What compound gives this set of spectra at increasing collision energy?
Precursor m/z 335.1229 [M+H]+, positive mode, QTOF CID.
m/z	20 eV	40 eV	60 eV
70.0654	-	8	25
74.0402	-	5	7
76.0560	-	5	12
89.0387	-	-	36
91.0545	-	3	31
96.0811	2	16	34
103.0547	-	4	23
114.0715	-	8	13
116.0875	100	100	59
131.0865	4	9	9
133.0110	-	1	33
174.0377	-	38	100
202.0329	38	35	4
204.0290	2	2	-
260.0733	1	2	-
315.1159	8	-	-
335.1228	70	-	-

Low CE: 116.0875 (C6H11FN+) most intense. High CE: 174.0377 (C10H8NS+) most intense.
{"formula": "C17H19FN2O2S", "smiles": "Cc1nc(-c2cccc(C(=O)OC3CCN(CCF)C3)c2)cs1"}
